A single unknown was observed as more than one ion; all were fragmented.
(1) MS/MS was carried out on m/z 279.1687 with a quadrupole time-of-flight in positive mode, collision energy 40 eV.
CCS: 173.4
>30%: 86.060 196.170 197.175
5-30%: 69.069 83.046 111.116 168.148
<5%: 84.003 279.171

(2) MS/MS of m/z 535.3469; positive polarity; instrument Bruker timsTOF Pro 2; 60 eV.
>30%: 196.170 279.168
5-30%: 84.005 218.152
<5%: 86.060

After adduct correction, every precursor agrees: 256.1795 from 279.1687 as [M+Na]+; 256.1788 from 535.3469 as [2M+Na]+.
Q: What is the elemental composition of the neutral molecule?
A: C13H24N2O3
Q: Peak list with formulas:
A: from the [M+Na]+ precursor, 196.170 C12H22NO+, 168.148 C11H20O+, 111.116 C8H15+, 86.060 C4H8NO+, 69.069 C5H9+
Q: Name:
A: 2-[2-(2,2-dimethylcyclohexyl)acetamido]ethyl carbamate
Q: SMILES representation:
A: CC1(C)CCCCC1CC(=O)NCCOC(N)=O
